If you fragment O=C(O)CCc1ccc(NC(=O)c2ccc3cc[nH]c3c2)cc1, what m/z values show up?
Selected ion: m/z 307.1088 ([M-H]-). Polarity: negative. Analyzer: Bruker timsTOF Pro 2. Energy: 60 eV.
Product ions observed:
Strong (above 30% of base peak) | 115.044 / 116.051
Medium (5-30%) | 114.035
Weak (below 5%) | 92.052
Collision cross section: 168.4
